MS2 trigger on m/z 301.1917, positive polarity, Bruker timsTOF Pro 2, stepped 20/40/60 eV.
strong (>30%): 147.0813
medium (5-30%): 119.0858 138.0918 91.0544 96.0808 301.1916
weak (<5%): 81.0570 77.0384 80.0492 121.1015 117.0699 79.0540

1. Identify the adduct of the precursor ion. [M+H]+
2. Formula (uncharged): C18H24N2O2
3. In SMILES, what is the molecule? c1(C)cc(C)cc(C)c1C(=O)NC(C)Cc1c(C)noc1C
